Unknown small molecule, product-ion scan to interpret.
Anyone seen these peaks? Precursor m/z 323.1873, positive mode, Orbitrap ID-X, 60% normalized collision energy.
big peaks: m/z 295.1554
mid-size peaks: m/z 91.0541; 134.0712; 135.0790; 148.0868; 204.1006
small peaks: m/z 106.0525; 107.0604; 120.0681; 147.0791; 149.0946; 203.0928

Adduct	[M+H]+
Formula	C19H22N4O
Smiles	O=C1CN(c2cc(C3CCC3)ncn2)CCN1Cc1ccccc1
